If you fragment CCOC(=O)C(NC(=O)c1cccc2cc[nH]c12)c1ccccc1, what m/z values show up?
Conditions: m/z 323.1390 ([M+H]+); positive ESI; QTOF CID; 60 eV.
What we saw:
204.082:12 204.075:4 144.042:3[C9H6NO+] 116.050:100 106.064:2[C7H8N+] 89.039:12[C7H5+] 89.035:7 79.053:5[C6H7+]
CCS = 175.6
